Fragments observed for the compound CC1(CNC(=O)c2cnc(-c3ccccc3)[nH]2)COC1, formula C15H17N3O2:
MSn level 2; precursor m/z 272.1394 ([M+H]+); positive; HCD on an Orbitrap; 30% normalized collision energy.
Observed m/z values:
Strong [> 30 %] at m/z 189.0658.
Medium [5–30 %] at m/z 170.0713 171.0554 200.0818 272.1395.
Weak [≤ 5 %] at m/z 84.0806 201.0660.
